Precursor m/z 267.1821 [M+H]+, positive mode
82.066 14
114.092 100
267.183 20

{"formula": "C13H22N4O2", "fragments": "114.092 C6H12NO+, 82.066 C5H8N+", "smiles": "CC(C)n1ccc(NC(=O)C2CC(OC)CN2C)n1", "instrument": "Bruker timsTOF Pro 2", "collision_energy": "20 eV", "ccs": "162.8"}
